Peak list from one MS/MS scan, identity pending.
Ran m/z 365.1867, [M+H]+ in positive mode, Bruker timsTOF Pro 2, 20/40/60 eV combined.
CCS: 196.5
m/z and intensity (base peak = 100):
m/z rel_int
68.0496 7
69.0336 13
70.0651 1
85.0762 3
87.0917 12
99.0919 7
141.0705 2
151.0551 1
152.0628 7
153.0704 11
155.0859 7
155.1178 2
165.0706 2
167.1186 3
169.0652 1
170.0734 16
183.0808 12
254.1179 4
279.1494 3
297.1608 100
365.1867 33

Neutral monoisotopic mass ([M+H]+): 365.1867 - 1.0073 = 364.1794 Da
With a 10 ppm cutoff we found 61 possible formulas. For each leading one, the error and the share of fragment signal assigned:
C22H24N2O3 +2.0 ppm, 100%
C16H25N6O2P +4.8 ppm, 100%
C15H21FN8O2 +6.2 ppm, 100%
Fragment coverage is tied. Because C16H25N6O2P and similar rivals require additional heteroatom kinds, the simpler C22H24N2O3 is chosen (+2.0 ppm; RDBE 12).
The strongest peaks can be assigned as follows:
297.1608 C18H21N2O2+, loss of C4H4O
183.0808 C13H11O+, loss of C9H14N2O2
170.0734 C12H10O+, loss of C10H15N2O2
155.0859 C12H11+, loss of C10H14N2O3
153.0704 C12H9+, loss of C10H16N2O3
152.0628 C12H8+, loss of C10H17N2O3
99.0919 C5H11N2+, loss of C17H14O3
87.0917 C4H11N2+, loss of C18H14O3
69.0336 C4H5O+, loss of C18H20N2O2
What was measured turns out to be O=C(COc1ccc(-c2ccccc2)cc1)N1CCN(C(=O)C2CC2)CC1, i.e. C22H24N2O3.
